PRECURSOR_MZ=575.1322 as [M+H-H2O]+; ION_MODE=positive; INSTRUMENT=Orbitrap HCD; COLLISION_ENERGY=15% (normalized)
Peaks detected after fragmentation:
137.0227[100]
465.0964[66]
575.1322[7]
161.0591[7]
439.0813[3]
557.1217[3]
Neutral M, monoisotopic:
592.1369
Precursor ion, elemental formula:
C34H23O9+
Main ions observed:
465.0964 C28H17O7+, 161.0591 C10H9O2+, 137.0227 C7H5O3+
For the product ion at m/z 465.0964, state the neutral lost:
C6H6O2
Empirical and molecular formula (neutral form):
C34H24O10
Number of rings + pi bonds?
23
Assigned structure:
CC12CC(c3ccc(O)cc3O1)C13OC1(c1ccc(O)cc1O)Oc1cc(-c4cc5ccc(O)cc5o4)cc(O)c1C3C2=O
What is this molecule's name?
Mulberrofuran q
